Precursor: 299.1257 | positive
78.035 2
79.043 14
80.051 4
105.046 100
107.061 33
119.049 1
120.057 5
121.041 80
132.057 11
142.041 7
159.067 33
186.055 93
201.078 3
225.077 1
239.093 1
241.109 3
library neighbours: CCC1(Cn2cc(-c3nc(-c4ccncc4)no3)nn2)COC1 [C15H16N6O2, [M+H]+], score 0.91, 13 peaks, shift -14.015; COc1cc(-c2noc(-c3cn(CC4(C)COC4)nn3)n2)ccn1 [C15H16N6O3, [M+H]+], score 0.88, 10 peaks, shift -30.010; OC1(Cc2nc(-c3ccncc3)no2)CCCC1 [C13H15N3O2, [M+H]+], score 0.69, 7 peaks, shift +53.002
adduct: [M+H]+
formula: C14H14N6O2
fragments: 121.041 C6H5N2O+, 107.061 C6H7N2+, 105.046 C6H5N2+
groups: pyridine
smiles: CC1(Cn2cc(-c3nc(-c4ccncc4)no3)nn2)COC1
instrument: Bruker timsTOF Pro 2
collision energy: 40 eV
ccs: 182.8
